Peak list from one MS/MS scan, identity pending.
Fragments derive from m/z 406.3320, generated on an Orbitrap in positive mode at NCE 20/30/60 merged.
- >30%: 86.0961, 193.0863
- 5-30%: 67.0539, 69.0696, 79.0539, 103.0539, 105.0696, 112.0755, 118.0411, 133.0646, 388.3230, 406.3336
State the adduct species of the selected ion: [M+H]+
Which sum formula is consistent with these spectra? C25H43NO3
Annotated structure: CCCCCC=CC(CCCCCCCC=CC=CC(=O)N1CCCCC1)OO
